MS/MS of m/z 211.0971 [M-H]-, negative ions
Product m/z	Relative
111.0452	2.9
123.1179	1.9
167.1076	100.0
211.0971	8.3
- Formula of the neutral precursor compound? C11H16O4
- Which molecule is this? (2E,4E)-3,5,7-Trimethylocta-2,4-dienedioic acid
- Translate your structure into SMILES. CC(=CC(=O)O)C=C(C)CC(C)C(=O)O
- Instrument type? Orbitrap ID-X
- Collision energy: NCE 15
